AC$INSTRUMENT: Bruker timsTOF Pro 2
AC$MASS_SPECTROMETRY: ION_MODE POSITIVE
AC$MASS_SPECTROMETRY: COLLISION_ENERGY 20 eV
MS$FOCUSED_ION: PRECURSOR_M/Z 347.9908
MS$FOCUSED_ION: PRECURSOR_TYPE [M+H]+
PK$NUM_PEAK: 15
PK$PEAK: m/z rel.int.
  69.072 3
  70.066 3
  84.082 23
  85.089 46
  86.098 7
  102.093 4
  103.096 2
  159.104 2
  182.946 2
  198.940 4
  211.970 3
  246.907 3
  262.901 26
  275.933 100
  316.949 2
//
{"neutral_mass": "346.9827", "precursor_ion": "C12H15BrNO4S+", "fragments": "275.933 C8H7BrNO3S+, 262.901 C7H4BrO4S+, 86.098 C5H12N+, 85.089 C5H11N+, 84.082 C5H10N+", "formula": "C12H14BrNO4S", "rdbe": "6", "groups": "carboxylic acid, sulfonamide, benzene ring, aryl bromide", "smiles": "O=C(O)c1ccc(Br)cc1S(=O)(=O)N(C)CC(=C)C", "name": "4-bromo-2-[methyl(2-methylprop-2-en-1-yl)sulfamoyl]benzoic acid"}
